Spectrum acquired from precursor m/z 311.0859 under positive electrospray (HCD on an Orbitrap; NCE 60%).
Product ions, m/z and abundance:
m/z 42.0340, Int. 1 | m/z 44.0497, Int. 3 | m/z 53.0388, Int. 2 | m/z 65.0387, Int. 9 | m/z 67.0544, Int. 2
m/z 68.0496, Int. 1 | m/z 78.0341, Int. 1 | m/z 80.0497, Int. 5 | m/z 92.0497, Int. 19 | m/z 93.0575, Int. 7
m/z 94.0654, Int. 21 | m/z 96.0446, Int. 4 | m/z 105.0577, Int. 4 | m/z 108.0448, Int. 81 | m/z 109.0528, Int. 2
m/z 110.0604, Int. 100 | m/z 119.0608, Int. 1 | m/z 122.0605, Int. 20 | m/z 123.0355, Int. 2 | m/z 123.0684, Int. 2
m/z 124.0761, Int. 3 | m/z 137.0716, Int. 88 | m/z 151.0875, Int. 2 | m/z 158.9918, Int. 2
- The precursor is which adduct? [M+H]+
- Which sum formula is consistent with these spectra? C14H15FN2O3S
- Best-matching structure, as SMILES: COc1ncccc1CN(C)S(=O)(=O)c1ccccc1F
- Name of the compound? 2-FLUORO-N-[(2-METHOXYPYRIDIN-3-YL)METHYL]-N-METHYLBENZENE-1-SULFONAMIDE
